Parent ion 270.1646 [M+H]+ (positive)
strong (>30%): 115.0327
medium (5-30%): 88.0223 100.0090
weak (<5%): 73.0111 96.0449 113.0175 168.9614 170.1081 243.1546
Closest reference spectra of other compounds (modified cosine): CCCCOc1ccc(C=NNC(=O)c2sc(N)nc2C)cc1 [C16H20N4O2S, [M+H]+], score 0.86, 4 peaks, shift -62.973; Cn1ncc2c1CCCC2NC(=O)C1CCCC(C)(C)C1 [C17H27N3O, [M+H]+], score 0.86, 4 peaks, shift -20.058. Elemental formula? C13H23N3OS. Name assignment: N,5-diethyl-N-(2-ethylbutyl)-1,3,4-thiadiazole-2-carboxamide. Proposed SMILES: CCc1nnc(C(=O)N(CC)CC(CC)CC)s1. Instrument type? Bruker timsTOF Pro 2. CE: 60 eV.
